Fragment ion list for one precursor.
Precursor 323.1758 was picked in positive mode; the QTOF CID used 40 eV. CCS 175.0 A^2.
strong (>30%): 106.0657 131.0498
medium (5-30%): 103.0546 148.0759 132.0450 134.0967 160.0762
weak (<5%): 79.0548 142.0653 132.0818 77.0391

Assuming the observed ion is [M+H]+, M is 323.1758 - 1.0073 = 322.1685 Da.
10 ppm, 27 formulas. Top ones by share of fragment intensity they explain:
C20H22N2O2 +1.2 ppm, 100%
C17H23FN2O3 -2.3 ppm, 100%
C15H23ClN6 +3.9 ppm, 100%
C13H19FN8O +6.0 ppm, 100%
No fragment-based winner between C20H22N2O2 and C15H23ClN6; C20H22N2O2 is assigned (+1.2 ppm, RDBE 11).
Formulas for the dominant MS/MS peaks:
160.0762 C10H10NO+, loss of C10H13NO
148.0759 C9H10NO+, loss of C11H13NO
134.0967 C9H12N+, loss of C11H11NO2
132.0450 C8H6NO+, loss of C12H17NO
131.0498 C9H7O+, loss of C11H16N2O
106.0657 C7H8N+, loss of C13H15NO2
103.0546 C8H7+, loss of C12H16N2O2
79.0548 C6H7+, loss of C14H16N2O2
Portions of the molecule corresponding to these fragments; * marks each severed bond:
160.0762 *C(=O)N1CCCc2ccccc21
148.0759 *C(NC(C)=O)c1ccccc1
134.0967 *N1CCCc2ccccc21
132.0450 *C(=O)NC(*)c1ccccc1
Answer: C20H22N2O2, CC(=O)NC(CC(=O)N1CCCc2ccccc21)c1ccccc1
A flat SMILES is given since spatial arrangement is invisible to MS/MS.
